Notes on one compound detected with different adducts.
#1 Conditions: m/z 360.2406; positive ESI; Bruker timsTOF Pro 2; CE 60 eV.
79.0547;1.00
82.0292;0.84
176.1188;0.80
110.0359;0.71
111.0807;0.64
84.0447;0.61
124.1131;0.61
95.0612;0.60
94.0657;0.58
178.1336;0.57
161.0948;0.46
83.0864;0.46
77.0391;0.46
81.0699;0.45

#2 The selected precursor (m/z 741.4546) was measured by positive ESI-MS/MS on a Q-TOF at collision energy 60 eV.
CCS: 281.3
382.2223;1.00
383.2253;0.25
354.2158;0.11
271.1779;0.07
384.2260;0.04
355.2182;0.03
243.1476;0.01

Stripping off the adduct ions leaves 359.2333 from 360.2406 as [M+H]+; 359.2327 from 741.4546 as [2M+Na]+.
Formula	C19H29N5O2
Fragments	from the [M+H]+ precursor, 111.0807 C7H11O+, 110.0359 C4H4N3O+, 84.0447 C4H6NO+, 82.0292 C4H4NO+, 79.0547 C6H7+
Smiles	CC(C)C1(C(=O)NCC2CC3(CCC3)CN2C(=O)c2cn(C)nn2)CC1
